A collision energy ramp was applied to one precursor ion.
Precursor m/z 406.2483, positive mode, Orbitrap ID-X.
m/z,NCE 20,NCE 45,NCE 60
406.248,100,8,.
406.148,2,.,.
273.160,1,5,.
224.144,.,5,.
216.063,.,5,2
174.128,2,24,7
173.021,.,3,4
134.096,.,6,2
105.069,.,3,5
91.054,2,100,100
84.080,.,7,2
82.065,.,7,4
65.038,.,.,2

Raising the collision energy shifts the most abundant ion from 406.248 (C25H32N3O2+) to 91.054 (C7H7+).
How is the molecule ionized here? [M+H]+. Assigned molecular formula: C25H31N3O2. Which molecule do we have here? N-(1-BENZYLPIPERIDIN-4-YL)-5-OXO-1-(2-PHENYLETHYL)PYRROLIDINE-3-CARBOXAMIDE. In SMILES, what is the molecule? O=C(NC1CCN(Cc2ccccc2)CC1)C1CC(=O)N(CCc2ccccc2)C1.
